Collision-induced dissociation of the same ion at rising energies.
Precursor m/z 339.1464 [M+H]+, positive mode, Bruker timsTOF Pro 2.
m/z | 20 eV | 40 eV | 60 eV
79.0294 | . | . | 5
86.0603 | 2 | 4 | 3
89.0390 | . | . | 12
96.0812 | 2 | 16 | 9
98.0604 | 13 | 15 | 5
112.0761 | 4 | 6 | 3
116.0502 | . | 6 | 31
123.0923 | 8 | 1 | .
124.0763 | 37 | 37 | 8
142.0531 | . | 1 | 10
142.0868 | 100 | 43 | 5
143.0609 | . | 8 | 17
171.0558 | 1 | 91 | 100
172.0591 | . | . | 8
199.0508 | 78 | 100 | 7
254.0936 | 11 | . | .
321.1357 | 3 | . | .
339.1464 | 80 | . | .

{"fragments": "254.0936 C14H12N3O2+; 199.0508 C11H7N2O2+; 171.0558 C10H7N2O+; 143.0609 C9H7N2+; 124.0763 C7H10NO+; 116.0502 C8H6N+; 98.0604 C5H8NO+; 96.0812 C6H10N+", "formula": "C18H18N4O3", "name": "1-{1-[3-(pyrazin-2-yloxy)benzoyl]azetidin-3-yl}pyrrolidin-2-one", "smiles": "O=C(c1cccc(Oc2cnccn2)c1)N1CC(N2CCCC2=O)C1"}
